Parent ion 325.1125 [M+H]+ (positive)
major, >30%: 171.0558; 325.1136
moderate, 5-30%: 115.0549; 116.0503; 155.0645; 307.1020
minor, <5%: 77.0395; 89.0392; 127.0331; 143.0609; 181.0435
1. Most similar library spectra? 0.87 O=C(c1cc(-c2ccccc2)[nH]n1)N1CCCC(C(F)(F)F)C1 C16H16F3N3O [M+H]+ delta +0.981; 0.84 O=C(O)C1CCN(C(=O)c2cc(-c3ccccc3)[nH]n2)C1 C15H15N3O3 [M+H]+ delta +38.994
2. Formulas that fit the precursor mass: C17H16N4OS (+2.3 ppm), C18H17N2O2P (+7.6 ppm), C21H18ClF (-8.9 ppm); 63 CHNOPSFCl formulas within 10 ppm
3. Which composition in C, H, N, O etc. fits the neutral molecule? C17H16N4OS
4. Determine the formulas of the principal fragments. 307.1020 C17H15N4S+; 171.0558 C10H7N2O+; 155.0645 C7H11N2S+
5. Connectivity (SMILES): O=C(Nc1nc2c(s1)CCCC2)c1cc(-c2ccccc2)[nH]n1
6. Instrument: Bruker timsTOF Pro 2
7. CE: 20/40/60 eV combined
8. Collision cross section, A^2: 180.0
